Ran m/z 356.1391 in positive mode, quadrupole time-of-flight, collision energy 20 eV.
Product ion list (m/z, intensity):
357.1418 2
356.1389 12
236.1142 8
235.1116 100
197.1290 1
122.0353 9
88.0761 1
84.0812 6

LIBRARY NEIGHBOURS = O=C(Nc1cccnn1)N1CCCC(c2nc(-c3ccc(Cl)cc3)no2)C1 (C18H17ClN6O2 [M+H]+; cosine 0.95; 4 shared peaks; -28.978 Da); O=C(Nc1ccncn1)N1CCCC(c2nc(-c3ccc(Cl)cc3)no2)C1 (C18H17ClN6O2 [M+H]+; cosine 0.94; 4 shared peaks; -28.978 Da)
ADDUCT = [M+H]+
NEUTRAL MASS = 355.1314
FORMULA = C14H21N5O4S
FRAGMENTS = 235.1116 C9H19N2O3S+, 122.0353 C5H4N3O+, 84.0812 C5H10N+
DIAGNOSTIC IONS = 84.0812 = tetrahydropyridinium (piperidine type)
NAME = 3-(morpholine-4-sulfonyl)-N-(pyridazin-4-yl)piperidine-1-carboxamide
SMILES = O=C(Nc1ccnnc1)N1CCCC(S(=O)(=O)N2CCOCC2)C1
